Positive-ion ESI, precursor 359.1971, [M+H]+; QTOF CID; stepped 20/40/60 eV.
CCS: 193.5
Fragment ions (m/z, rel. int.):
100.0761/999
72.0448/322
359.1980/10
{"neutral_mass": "358.1893", "formula": "C20H26N2O4", "fragments": "100.0761 C5H10NO+, 72.0448 C3H6NO+", "smiles": "CCN(CC)C(=O)Oc1cccc2c(OC(=O)N(CC)CC)cccc12"}
